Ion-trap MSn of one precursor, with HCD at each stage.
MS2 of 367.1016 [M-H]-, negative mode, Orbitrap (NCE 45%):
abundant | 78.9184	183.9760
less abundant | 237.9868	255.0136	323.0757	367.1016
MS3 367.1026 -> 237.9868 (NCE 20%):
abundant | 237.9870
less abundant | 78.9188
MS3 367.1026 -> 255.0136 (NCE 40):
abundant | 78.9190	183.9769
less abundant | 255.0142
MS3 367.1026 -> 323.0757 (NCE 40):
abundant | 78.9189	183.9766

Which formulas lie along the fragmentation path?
C17H24BrN2O2- -(C7H15NO)-> C10H9BrNO-
C17H24BrN2O2- -(C7H12O)-> C10H12BrN2O-
C17H24BrN2O2- -(C2H4O)-> C15H20BrN2O-
What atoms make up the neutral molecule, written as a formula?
C17H25BrN2O2
Best-matching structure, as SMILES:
Cc1cc(NC(=O)C(C)N2CCCC(C(C)O)C2)ccc1Br
